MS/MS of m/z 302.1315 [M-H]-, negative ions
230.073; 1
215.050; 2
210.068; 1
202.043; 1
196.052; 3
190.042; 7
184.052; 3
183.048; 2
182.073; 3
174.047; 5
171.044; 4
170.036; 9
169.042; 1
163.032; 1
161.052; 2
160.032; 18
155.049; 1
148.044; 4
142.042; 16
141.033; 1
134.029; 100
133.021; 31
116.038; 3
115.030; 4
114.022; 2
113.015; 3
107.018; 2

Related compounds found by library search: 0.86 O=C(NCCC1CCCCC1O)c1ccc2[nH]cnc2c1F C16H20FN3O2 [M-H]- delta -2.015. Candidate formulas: C16H18FN3O2 (+1.6 ppm), C11H19ClFN7 (+4.4 ppm), C9H15F2N9O (+6.6 ppm), C9H23F2N5S2 (+8.2 ppm); 28 CHNOPSFCl formulas within 10 ppm. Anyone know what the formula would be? C16H18FN3O2. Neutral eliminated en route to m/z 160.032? C8H14O2. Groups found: amide; benzene ring; morpholine; imidazole; aryl fluoride. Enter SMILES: CC1(C2CC2)COCCN1C(=O)c1ccc2[nH]cnc2c1F. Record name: 5-(3-cyclopropyl-3-methylmorpholine-4-carbonyl)-4-fluoro-1H-1,3-benzodiazole. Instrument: Bruker timsTOF Pro 2. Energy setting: 60 eV. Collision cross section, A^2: 171.4.
